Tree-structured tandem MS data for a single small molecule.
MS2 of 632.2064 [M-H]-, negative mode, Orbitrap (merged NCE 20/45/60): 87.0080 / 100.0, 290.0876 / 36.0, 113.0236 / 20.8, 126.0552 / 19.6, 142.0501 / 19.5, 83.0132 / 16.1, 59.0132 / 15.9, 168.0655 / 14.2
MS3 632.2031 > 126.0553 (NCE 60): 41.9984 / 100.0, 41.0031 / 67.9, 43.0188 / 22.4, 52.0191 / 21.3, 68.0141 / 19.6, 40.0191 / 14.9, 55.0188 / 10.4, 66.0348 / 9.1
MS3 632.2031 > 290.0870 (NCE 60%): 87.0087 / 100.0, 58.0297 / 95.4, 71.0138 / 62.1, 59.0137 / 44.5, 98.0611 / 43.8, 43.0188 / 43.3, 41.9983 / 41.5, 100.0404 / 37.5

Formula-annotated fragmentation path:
C23H38NO19- -(C17H30O17)-> C6H8NO2-
C23H38NO19- -(C12H22O11)-> C11H16NO8-
- Neutral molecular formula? C23H39NO19
- Compound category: Lipids and lipid-like molecules / Fatty Acyls
- Assigned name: 3'-Sialyllactose
- 2D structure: C(O)(CO)C(OC1OC(CO)C(O)C(OC2(C(=O)O)CC(O)C(NC(C)=O)C(C(O)C(O)CO)O2)C1O)C(O)C(O)C=O
